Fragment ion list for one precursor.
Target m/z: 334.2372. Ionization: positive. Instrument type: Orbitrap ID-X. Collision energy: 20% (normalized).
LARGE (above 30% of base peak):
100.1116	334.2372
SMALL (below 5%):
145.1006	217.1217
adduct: [M+H]+
neutral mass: 333.2304
fragments: 145.1006 C11H13+, 100.1116 C6H14N+
formula: C20H31NO3
smiles: O=C(OCCOCCN(CC)CC)C1(c2ccccc2)CCCC1
name: carbetapentane
